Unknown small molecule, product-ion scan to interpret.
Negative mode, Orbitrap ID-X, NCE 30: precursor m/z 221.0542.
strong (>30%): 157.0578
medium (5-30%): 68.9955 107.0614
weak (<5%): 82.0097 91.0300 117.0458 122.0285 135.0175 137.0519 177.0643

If [M-H]- is correct, the neutral compound is 221.0542 + 1.0073 = 222.0615 Da.
6 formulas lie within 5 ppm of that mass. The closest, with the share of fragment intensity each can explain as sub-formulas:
C8H9F3N2O2 -0.6 ppm, 98%
C9H13F2O2P -2.9 ppm, 6%
C11H8F2N2O +4.5 ppm, 82%
Assigning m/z 68.9955 as CF3- works for C8H9F3N2O2; the same peak has no subformula in C11H8F2N2O.
Consensus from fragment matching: C8H9F3N2O2 (-0.6 ppm error, RDBE 4).
Main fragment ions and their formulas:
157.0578 C7H7F2N2-, loss of CHFO2
107.0614 C6H7N2-, loss of C2HF3O2
68.9955 CF3-, loss of C7H8N2O2
Cleavage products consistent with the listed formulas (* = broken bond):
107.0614 *c1ccn(C(*)CC)n1
68.9955 *C(F)(F)F
Hit: 2-[3-(trifluoromethyl)-1H-pyrazol-1-yl]butanoic acid, C8H9F3N2O2, CCC(C(=O)O)n1ccc(C(F)(F)F)n1
